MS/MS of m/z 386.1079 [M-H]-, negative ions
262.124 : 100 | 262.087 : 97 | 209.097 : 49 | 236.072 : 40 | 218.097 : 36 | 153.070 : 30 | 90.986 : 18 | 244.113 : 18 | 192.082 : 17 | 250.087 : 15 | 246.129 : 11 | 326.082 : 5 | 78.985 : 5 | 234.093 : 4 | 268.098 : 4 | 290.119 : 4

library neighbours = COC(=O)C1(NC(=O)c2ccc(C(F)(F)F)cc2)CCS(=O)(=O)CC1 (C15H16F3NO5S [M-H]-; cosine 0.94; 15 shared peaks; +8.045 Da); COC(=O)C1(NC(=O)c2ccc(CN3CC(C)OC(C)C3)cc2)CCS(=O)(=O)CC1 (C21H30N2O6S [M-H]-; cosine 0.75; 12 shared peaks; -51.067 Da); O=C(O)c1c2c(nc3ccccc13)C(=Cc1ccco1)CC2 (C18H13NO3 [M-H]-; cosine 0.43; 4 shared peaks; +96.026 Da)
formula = C20H21NO5S
fragments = 262.124 C18H16NO-; 262.087 C17H12NO2-; 244.113 C18H14N-; 236.072 C15H10NO2-; 218.097 C16H12N-; 192.082 C14H10N-; 153.070 C12H9-; 90.986 C2H3O2S-
smiles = COC(=O)C1(NC(=O)c2ccc(-c3ccccc3)cc2)CCS(=O)(=O)CC1
instrument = Bruker timsTOF Pro 2
collision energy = 40 eV
ccs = 207.2
